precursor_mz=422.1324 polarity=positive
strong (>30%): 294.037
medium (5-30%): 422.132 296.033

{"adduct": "[M+H]+", "formula": "C18H23N5O3S2", "fragments": "294.037 C12H12N3O2S2+", "smiles": "CC(=O)N1CCN(C(=O)C(C)Sc2nnc(Nc3ccccc3OC)s2)CC1", "instrument": "Bruker timsTOF Pro 2", "collision_energy": "20 eV", "ccs": "193.4"}
